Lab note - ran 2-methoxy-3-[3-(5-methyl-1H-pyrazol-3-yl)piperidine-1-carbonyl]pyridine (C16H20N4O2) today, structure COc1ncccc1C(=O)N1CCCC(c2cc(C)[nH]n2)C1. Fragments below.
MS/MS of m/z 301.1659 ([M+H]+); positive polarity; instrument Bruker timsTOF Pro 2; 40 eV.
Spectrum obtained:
{78.034;14 "C5H4N+", 80.049;7 "C5H6N+", 106.029;4 "C6H4NO+", 108.045;4 "C6H6NO+", 122.024;4 "C6H4NO2+", 136.040;100 "C7H6NO2+", 180.150;2}
